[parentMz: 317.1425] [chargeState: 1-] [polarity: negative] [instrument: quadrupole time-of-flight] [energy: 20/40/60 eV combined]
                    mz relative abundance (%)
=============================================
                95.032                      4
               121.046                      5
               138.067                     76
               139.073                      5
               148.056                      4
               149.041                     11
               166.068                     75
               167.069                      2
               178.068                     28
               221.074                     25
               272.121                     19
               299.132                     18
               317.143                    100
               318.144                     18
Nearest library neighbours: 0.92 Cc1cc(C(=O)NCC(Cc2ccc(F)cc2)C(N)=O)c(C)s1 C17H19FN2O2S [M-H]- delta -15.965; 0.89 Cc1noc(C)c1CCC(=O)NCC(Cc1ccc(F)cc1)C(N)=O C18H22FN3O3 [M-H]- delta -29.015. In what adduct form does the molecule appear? [M-H]-. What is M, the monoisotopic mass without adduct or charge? 318.1492. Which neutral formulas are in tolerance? C16H19FN4O2 (+1.8 ppm), C12H24F2O7 (+2.4 ppm), C19H18N4O (+5.4 ppm); 37 CHNOPSFCl formulas within 10 ppm. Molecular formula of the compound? C16H19FN4O2. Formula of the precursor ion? C16H18FN4O2-. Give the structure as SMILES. Cc1cc(C(=O)NCC(Cc2ccc(F)cc2)C(N)=O)n(C)n1.
